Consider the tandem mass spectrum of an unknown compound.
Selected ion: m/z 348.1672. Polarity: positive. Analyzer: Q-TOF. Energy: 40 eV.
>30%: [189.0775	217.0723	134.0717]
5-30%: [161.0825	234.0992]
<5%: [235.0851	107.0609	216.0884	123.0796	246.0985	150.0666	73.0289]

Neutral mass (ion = [M+H]+): 348.1672 - 1.0073 = 347.1599 Da.
Of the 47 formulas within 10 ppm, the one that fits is C16H21N5O4 (+1.6 ppm, RDBE 9).
Main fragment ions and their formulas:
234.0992 C10H12N5O2+, loss of C6H10O2
217.0723 C10H9N4O2+, loss of C6H13NO2
189.0775 C9H9N4O+, loss of C7H13NO3
161.0825 C8H9N4+, loss of C8H13NO4
107.0609 C6H7N2+, loss of C10H15N3O4
Rough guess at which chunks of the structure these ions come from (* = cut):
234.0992 *NC(=O)c1cc(=O)n(-c2nc(C)cc(C)n2)[nH]1
217.0723 *C(=O)c1cc(=O)n(-c2nc(C)cc(C)n2)[nH]1
189.0775 *c1cc(=O)n(-c2nc(C)cc(C)n2)[nH]1
107.0609 *c1nc(C)cc(C)n1
With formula C16H21N5O4, the structure that explains the spectrum is CCCOC(=O)CCNC(=O)c1cc(=O)n(-c2nc(C)cc(C)n2)[nH]1.
